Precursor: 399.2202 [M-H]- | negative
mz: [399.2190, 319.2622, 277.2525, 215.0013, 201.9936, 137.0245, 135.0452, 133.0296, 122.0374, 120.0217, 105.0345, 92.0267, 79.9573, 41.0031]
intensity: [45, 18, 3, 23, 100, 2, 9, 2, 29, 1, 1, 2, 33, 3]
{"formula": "C21H36O5S", "smiles": "CC(C)CCCCCCCCCCCCc1cc(O)cc(OS(=O)(=O)O)c1", "name": "Panosialin wA", "main_genus": "Streptomyces", "instrument": "Orbitrap ID-X, MSn scans merged into one pseudo-MS2", "collision_energy": "stepped or merged NCE 20/40/60"}
